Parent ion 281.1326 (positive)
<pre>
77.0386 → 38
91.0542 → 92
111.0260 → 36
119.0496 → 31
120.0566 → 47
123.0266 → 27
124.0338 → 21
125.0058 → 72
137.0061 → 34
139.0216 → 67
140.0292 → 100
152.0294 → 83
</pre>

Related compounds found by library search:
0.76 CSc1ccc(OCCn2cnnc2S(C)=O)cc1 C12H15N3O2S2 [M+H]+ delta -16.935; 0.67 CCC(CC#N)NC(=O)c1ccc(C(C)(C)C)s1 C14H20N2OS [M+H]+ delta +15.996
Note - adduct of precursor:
[M+H]+
Determine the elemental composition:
C14H20N2O2S
Major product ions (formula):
152.0294 C8H8OS+; 140.0292 C7H8OS+; 91.0542 C7H7+
Which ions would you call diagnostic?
77.0386 = phenyl
Proposed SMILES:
CSc1ccc(OCCN2CCNC(=O)CC2)cc1
Instrument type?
Bruker timsTOF Pro 2
Collision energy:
60 eV
CCS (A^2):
170.3
